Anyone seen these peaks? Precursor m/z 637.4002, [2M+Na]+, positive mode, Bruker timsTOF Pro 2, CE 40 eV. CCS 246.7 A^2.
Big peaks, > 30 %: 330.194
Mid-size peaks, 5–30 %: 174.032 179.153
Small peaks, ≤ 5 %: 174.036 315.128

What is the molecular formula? C17H26FN3O. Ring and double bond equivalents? 6. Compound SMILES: C1CC(N(C)C(=O)NCc2ccccc2F)CCN1CCC.
